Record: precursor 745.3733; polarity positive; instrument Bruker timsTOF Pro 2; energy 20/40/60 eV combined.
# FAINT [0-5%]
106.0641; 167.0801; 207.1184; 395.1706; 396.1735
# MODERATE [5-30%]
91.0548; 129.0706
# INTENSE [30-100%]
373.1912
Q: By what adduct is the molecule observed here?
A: [2M+H]+
Q: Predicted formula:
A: C24H24N2O2
Q: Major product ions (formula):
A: 373.1912 C24H25N2O2+, 207.1184 C16H15+, 167.0801 C8H11N2O2+, 129.0706 C10H9+, 91.0548 C7H7+
Q: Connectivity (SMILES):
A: O=C(CCc1ccc(=O)[nH]c1)NC(c1ccccc1)C1CC1c1ccccc1
